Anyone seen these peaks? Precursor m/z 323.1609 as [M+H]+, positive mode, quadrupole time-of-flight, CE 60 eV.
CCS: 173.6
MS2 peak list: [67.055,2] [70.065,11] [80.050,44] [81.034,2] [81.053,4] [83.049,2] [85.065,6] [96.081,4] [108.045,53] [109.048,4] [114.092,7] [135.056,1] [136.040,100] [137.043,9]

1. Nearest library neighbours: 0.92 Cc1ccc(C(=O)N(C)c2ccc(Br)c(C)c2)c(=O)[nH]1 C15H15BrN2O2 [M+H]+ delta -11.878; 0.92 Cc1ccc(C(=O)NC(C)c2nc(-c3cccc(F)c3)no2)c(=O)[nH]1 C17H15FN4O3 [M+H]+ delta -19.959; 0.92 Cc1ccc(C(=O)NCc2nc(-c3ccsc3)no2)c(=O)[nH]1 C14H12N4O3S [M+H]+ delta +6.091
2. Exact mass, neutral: 322.1529
3. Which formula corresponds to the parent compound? C16H22N2O5
4. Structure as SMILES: COC(=O)CCN(CC1CCCO1)C(=O)c1ccc(C)[nH]c1=O
